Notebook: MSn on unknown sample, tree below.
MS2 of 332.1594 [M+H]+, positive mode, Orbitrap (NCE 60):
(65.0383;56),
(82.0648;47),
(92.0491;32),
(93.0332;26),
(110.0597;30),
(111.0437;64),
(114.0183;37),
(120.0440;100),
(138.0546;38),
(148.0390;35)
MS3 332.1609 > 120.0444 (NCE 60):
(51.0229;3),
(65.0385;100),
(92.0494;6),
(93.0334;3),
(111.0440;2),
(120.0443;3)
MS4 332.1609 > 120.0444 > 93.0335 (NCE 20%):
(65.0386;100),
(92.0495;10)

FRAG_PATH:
C17H22N3O4+ -(C10H16N2O3)-> C7H6NO+ -(CHN)-> C6H5O+
FORMULA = C17H21N3O4
SMILES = CC(C)Oc1cc(CNC(=O)c2ncoc2C2CCCO2)ccn1
